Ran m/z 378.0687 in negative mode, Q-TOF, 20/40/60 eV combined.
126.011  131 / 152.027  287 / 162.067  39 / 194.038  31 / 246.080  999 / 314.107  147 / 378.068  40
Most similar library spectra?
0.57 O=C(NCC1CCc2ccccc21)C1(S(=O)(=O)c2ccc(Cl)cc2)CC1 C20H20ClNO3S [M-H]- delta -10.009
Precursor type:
[M-H]-
Exact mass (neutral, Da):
379.0757
Which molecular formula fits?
C17H18ClN3O3S
Parent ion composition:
C17H17ClN3O3S-
Identify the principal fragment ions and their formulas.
162.067 C8H8N3O-
Degree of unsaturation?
10
Inferred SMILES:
C1c2cn[nH]c2CCC1NC(=O)C1(S(=O)(=O)c2ccc(Cl)cc2)CC1
